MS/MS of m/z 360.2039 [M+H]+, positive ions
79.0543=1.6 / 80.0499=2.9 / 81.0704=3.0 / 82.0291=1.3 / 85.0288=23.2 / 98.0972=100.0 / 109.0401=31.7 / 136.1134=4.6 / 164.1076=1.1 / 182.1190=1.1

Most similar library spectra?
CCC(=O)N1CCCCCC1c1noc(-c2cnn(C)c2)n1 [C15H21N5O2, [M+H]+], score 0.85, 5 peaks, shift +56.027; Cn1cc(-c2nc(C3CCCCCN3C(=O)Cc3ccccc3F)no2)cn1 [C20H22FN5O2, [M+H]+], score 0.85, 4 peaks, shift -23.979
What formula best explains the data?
C18H25N5O3
Label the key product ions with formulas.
136.1134 C9H14N+, 109.0401 C5H5N2O+, 98.0972 C6H12N+, 85.0288 C4H5O2+, 81.0704 C6H9+
Resolved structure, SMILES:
CCOC1CC1C(=O)N1CCCCCC1c1noc(-c2cnn(C)c2)n1
Chemical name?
1-(2-ethoxycyclopropanecarbonyl)-2-[5-(1-methyl-1H-pyrazol-4-yl)-1,2,4-oxadiazol-3-yl]azepane
Instrument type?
Bruker timsTOF Pro 2
Energy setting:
60 eV
CCS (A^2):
190.0
